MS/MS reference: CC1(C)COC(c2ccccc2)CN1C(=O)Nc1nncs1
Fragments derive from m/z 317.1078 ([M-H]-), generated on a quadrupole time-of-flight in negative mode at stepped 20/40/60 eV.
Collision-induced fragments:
- 30-100%: 258.125 / 317.108 [C15H17N4O2S-]
- 5-30%: 99.998 [C2H2N3S-] / 118.067 [C8H8N-] / 190.124 [C12H16NO-]
- 0-5%: 133.066 [C9H9O-]
CCS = 179.3
